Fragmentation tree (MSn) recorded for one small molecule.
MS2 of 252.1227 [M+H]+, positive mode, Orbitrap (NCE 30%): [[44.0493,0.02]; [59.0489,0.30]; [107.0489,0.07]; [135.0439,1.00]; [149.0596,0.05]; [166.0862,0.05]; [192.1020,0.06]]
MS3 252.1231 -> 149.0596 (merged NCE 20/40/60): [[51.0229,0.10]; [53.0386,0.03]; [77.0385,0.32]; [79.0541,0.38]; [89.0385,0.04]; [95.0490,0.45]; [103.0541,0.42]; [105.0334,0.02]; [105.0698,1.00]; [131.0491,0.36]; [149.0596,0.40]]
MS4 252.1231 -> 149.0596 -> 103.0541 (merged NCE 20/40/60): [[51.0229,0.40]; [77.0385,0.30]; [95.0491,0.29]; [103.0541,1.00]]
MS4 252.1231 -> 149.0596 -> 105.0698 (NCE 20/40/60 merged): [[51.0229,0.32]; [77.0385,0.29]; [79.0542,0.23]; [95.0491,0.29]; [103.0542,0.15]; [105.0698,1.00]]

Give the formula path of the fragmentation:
C13H18NO4+ -(C4H9NO2)-> C9H9O2+ -(CH2O2)-> C8H7+
C13H18NO4+ -(C4H9NO2)-> C9H9O2+ -(CO2)-> C8H9+
FORMULA	C13H17NO4
SMILES	COC(C)C(=O)N(C)Cc1ccc(C(=O)O)cc1
